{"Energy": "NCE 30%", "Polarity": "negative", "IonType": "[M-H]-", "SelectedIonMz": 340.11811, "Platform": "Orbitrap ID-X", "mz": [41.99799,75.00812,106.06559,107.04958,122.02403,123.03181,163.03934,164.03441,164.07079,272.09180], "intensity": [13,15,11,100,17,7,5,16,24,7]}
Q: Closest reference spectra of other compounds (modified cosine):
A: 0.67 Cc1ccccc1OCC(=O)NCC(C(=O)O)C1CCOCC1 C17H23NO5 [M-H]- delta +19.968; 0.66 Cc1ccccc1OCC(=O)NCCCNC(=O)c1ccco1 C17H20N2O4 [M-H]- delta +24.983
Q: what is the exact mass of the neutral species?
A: 341.1263
Q: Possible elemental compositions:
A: C12H21F6NOS (+1.7 ppm), C19H19NO5 (-2.7 ppm), C12H24NO8P (+4.2 ppm); 30 CHNOPSFCl formulas within 5 ppm
Q: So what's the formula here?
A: C19H19NO5
Q: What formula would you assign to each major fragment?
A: 164.07079 C9H10NO2-, 122.02403 C6H4NO2-, 107.04958 C7H7O-
Q: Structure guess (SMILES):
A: c1ccoc1C(O)(CNC(=O)COc1ccccc1C)c1ccoc1
